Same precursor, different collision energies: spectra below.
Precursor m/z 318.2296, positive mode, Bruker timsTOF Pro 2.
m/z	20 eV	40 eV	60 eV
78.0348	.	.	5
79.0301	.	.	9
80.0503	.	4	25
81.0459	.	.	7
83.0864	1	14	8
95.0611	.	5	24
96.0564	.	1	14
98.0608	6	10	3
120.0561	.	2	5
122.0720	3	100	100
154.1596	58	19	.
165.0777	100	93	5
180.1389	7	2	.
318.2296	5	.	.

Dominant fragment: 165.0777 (C7H9N4O+) at low energy, 122.0720 (C6H8N3+) at high energy.
adduct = [M+H]+
fragments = 165.0777 C7H9N4O+, 154.1596 C10H20N+, 122.0720 C6H8N3+, 98.0608 C5H8NO+, 96.0564 C4H6N3+, 95.0611 C5H7N2+, 83.0864 C6H11+, 80.0503 C5H6N+
formula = C17H27N5O
smiles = O=C(NCCNc1ncccn1)N(CC1CC1)C1CCCCC1
